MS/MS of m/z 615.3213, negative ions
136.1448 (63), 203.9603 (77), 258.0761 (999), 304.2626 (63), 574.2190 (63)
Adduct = [2M-H]-
Formula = C18H20N4O
Precursor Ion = C36H39N8O2-
Instrument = Bruker timsTOF Pro 2
Collision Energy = 40 eV
Ccs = 234.2
